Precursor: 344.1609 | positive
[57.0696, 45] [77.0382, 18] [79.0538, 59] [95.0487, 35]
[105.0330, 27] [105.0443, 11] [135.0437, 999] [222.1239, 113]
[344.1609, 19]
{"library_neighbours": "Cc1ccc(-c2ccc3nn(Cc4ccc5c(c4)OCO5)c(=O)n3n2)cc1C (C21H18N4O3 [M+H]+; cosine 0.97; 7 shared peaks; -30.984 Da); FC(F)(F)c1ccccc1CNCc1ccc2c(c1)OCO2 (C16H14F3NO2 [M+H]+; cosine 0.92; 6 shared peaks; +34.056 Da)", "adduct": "[M+H]+", "formula": "C18H21N3O4", "smiles": "CC(C)(C)c1noc(C2CC(=O)N(Cc3ccc4c(c3)OCO4)C2)n1", "instrument": "Orbitrap ID-X", "collision_energy": "merged NCE 15/20/60"}
